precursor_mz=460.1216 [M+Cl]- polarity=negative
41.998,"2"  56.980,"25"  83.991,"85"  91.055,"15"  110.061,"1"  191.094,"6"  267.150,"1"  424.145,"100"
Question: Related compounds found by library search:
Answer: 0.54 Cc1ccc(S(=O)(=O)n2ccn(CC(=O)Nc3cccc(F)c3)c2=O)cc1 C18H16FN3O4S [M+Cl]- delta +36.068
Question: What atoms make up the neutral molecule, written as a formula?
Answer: C21H23N5O3S
Question: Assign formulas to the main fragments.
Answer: 424.145 C21H22N5O3S-, 191.094 C9H11N4O-, 91.055 C7H7-, 83.991 C3H2NS-
Question: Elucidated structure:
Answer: O=C(c1cncs1)N1CCC(Cc2cn(CCc3ccccc3)nn2)(C(=O)O)CC1
Question: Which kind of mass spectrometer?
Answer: Orbitrap ID-X, MSn scans merged into one pseudo-MS2
Question: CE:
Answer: merged NCE 15/20/40/60
